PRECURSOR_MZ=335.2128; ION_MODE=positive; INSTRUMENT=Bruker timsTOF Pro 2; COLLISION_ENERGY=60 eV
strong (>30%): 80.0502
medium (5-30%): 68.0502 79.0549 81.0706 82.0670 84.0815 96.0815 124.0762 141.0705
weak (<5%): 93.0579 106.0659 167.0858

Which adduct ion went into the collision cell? [M+H]+. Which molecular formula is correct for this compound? C22H26N2O. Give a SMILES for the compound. O=C(C1CC2CCC1N2)N1CCC(c2cccc3ccccc23)CC1.
